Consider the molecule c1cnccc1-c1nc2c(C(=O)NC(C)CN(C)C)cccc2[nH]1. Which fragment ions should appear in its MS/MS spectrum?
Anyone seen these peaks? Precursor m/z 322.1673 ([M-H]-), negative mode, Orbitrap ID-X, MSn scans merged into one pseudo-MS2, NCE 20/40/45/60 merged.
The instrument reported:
high (over 30%) | 168.057 [C10H6N3-]	194.072 [C12H8N3-]	263.093 [C15H11N4O-]	322.166 [C18H20N5O-]
mid (5 to 30%) | 64.019 [C4H2N-]	115.030 [C7H3N2-]	193.064 [C12H7N3-]	219.067 [C13H7N4-]
